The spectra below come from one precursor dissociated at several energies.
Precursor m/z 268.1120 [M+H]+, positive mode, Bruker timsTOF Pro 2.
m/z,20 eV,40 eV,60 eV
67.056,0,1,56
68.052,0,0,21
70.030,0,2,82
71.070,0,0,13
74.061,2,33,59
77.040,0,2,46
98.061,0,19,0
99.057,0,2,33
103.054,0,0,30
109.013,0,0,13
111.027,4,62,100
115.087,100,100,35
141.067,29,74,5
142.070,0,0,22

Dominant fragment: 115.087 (C5H11N2O+) at low energy, 111.027 (C6H7S+) at high energy.
Q: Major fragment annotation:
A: 141.067 C6H9N2O2+; 115.087 C5H11N2O+; 111.027 C6H7S+; 109.013 C6H5S+; 99.057 C4H7N2O+; 98.061 C5H8NO+; 74.061 C3H8NO+; 70.030 C3H4NO+
Q: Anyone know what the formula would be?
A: C12H17N3O2S
Q: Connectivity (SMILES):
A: C(CNC(=O)N1CC(NC(C)=O)C1)c1ccsc1
